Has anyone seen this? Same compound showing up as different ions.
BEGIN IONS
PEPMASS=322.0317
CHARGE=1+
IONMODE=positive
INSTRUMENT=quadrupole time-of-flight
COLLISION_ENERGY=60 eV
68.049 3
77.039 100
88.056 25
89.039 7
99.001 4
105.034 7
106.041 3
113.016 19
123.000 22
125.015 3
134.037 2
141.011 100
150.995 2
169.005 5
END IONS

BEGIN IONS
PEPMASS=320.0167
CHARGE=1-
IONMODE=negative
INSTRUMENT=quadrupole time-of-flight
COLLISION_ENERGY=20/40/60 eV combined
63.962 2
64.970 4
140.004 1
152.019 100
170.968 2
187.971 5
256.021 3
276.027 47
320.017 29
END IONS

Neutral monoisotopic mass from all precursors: 321.0244 from 322.0317 as [M+H]+; 321.0240 from 320.0167 as [M-H]-.
Which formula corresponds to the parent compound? C12H13ClFNO4S. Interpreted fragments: from the [M-H]- precursor, 276.027 C11H12ClFNO2S-; 187.971 C7H5ClO2S-; 152.019 C4H7FNO2S-; 64.970 HO2S-. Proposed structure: Cc1c(Cl)cc(C(=O)O)cc1S(=O)(=O)N1CCC(F)C1.
